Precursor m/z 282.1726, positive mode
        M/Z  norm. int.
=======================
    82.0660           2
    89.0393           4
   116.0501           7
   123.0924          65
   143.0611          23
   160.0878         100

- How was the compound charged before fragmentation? [M+H]+
- Formula: C16H19N5
- Deduce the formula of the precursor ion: C16H20N5+
- Compound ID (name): N-[1-(1,3-dimethyl-1H-pyrazol-4-yl)ethyl]-6-methylquinazolin-4-amine
- Candidate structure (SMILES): Cc1ccc2ncnc(NC(C)c3cn(C)nc3C)c2c1
- Which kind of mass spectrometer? Bruker timsTOF Pro 2
- Collision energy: 20/40/60 eV combined
